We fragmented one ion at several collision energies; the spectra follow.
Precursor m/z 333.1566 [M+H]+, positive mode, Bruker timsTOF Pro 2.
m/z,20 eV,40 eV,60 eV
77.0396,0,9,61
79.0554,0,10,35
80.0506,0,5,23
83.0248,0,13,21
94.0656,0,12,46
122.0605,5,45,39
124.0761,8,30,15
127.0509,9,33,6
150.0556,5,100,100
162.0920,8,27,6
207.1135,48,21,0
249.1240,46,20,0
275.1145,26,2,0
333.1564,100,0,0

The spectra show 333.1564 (C16H21N4O4+) as the strongest signal at low energy, with 150.0556 (C8H8NO2+) taking its place at high energy.
Q: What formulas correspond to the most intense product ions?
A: 275.1145 C13H15N4O3+, 249.1240 C13H17N2O3+, 207.1135 C11H15N2O2+, 150.0556 C8H8NO2+, 127.0509 C5H7N2O2+, 124.0761 C7H10NO+, 122.0605 C7H8NO+, 94.0656 C6H8N+
Q: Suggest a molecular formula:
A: C16H20N4O4
Q: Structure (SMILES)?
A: Cc1noc(C2CN(C(=O)c3noc4c3CCCC4)CC(C)O2)n1
Q: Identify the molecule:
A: 3-[(2R,6R)-2-methyl-6-(3-methyl-1,2,4-oxadiazol-5-yl)morpholine-4-carbonyl]-4,5,6,7-tetrahydro-1,2-benzoxazole
